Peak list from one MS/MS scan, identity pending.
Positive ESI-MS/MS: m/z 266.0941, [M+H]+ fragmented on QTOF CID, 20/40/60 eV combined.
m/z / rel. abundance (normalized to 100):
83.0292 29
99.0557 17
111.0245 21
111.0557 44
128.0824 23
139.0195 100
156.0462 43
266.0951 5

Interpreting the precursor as [M+H]+ gives M = 266.0941 - 1.0073, i.e. 265.0868 Da.
Candidate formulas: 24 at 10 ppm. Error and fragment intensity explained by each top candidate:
C12H12FN3O3 +2.1 ppm, 100%
C12H15N3O2S -6.3 ppm, 100%
C7H15N5O4S +8.9 ppm, 100%
No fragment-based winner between C12H12FN3O3 and C12H15N3O2S; C12H12FN3O3 is assigned (+2.1 ppm, RDBE 8).
Identify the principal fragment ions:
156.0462 C7H7FNO2+, loss of C5H6N2O
139.0195 C7H4FO2+, loss of C5H9N3O
128.0824 C5H10N3O+, loss of C7H3FO2
111.0557 C5H7N2O+, loss of C7H6FNO2
83.0292 C5H4F+, loss of C7H9N3O3
Structural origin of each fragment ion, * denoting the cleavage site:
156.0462 *NC(=O)c1cc(F)ccc1O
139.0195 *C(=O)c1cc(F)ccc1O
128.0824 *NCCc1nc(C)no1
111.0557 *CCc1nc(C)no1
Pretty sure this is 5-fluoro-2-hydroxy-N-[2-(3-methyl-1,2,4-oxadiazol-5-yl)ethyl]benzamide, C12H12FN3O3, SMILES Cc1noc(CCNC(=O)c2cc(F)ccc2O)n1.
